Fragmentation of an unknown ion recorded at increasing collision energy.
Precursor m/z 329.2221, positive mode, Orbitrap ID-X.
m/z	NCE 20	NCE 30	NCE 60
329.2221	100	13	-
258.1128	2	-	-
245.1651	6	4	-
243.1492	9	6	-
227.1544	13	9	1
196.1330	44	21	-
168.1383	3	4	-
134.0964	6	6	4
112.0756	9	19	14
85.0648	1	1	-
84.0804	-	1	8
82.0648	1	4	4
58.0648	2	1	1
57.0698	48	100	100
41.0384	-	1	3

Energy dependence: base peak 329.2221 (C20H29N2O2+) at low CE -> 57.0698 (C4H9+) at high CE.
Adduct: [M+H]+
Formula: C20H28N2O2
Smiles: C1CN(C(=O)C(C)(C)C)CCC1C(=O)N1c2ccccc2CC1C
